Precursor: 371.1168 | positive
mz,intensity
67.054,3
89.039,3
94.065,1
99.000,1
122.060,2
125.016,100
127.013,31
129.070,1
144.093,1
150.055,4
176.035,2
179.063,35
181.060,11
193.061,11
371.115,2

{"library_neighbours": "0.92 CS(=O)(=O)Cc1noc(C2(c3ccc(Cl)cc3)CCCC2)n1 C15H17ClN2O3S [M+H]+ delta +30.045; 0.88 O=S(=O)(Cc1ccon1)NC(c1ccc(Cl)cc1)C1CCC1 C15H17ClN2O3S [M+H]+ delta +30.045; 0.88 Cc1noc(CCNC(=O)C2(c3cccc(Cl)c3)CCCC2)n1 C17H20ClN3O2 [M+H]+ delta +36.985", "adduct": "[M+H]+", "neutral_mass": "370.1084", "formula": "C20H19ClN2O3", "fragments": "193.061 C9H9N2O3+, 179.063 C11H12Cl+, 150.055 C8H8NO2+, 125.016 C7H6Cl+, 89.039 C7H5+", "smiles": "O=C1COc2ccc(C(=O)NC(c3ccc(Cl)cc3)C3CCC3)cc2N1", "instrument": "Bruker timsTOF Pro 2", "collision_energy": "20/40/60 eV combined", "ccs": "193.7"}
